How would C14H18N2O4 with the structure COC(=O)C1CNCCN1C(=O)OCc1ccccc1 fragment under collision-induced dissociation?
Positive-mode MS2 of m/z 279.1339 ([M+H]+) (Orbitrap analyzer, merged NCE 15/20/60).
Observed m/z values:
high (> 30 %): m/z 91.0539 [C7H7+]
mid (5–30 %): m/z 175.1229 [C11H15N2+] / 235.1441 [C13H19N2O2+] / 279.1339 [C14H19N2O4+]
low (≤ 5 %): m/z 65.0383 / 143.0813 [C6H11N2O2+] / 219.1127 [C12H15N2O2+]
